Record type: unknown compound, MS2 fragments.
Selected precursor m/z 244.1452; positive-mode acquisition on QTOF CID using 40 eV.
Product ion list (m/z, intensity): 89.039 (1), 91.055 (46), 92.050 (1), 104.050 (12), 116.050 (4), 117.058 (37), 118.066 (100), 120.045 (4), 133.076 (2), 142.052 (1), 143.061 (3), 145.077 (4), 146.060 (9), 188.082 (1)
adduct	[M+H]+
precursor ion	C14H18N3O+
fragments	146.060 C9H8NO+; 118.066 C8H8N+; 117.058 C8H7N+; 116.050 C8H6N+; 104.050 C7H6N+
formula	C14H17N3O
smiles	CC(C)(C)c1noc(C2(c3cccnc3)CC2)n1
name	3-[1-(3-tert-butyl-1,2,4-oxadiazol-5-yl)cyclopropyl]pyridine
